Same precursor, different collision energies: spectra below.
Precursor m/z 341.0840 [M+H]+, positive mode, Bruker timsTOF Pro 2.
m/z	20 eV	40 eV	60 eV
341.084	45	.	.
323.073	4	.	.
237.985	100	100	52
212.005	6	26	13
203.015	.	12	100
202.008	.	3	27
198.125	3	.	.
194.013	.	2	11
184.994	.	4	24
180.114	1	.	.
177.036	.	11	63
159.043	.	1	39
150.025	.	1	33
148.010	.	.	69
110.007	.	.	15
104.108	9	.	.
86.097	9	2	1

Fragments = 237.985 C9H5ClN3OS+; 212.005 C8H7ClN3S+
Formula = C14H17ClN4O2S
Smiles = CC(NC(=O)Nc1cnc(-c2ccc(Cl)s2)nc1)C(C)(C)O
